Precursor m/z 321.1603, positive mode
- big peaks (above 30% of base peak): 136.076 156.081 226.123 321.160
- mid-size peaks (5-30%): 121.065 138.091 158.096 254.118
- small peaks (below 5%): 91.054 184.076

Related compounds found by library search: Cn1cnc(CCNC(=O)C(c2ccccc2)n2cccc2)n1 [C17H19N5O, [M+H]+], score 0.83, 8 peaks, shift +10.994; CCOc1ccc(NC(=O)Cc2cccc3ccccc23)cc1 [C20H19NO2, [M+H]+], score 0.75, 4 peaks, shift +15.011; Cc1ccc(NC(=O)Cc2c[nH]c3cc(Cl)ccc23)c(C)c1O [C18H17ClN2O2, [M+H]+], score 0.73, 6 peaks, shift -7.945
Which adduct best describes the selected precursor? [M+H]+
Formulas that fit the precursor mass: C20H20N2O2 (+1.7 ppm), C8H23F2N6O3P (-2.2 ppm), C12H24N4O4S (+3.7 ppm); 20 CHNOPSFCl formulas within 5 ppm
Proposed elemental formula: C20H20N2O2
Annotate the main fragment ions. 226.123 C15H16NO+; 156.081 C11H10N+; 136.076 C8H10NO+
What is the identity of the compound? N-[2-(4-hydroxyphenyl)ethyl]-2-phenyl-2-(1H-pyrrol-1-yl)acetamide
Deduced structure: O=C(NCCc1ccc(O)cc1)C(c1ccccc1)n1cccc1
Which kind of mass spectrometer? Orbitrap ID-X
Which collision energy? 15% (normalized)
